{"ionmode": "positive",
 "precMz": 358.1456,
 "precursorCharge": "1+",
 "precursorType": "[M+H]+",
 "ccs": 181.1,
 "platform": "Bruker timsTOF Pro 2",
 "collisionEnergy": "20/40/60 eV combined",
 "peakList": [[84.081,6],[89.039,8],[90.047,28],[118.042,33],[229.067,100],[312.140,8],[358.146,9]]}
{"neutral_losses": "CH2O2 (formic acid (or H2O + CO)) to 312.140", "formula": "C20H20FNO4", "smiles": "O=C(O)C1CCCCN1C(=O)c1cccc(COc2cccc(F)c2)c1"}
